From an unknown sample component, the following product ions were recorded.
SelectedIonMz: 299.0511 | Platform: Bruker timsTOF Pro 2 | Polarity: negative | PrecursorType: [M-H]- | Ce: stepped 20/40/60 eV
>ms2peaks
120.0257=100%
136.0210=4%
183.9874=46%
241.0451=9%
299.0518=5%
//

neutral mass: 300.0580
precursor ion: C12H12FN2O4S-
formula: C12H13FN2O4S
rdbe: 7
smiles: S(=O)(=O)(c1ccc(F)cc1C#N)N(CCC)CC(=O)O
name: 2-(N-propyl-2-cyano-4-fluorobenzenesulfonamido)acetic acid
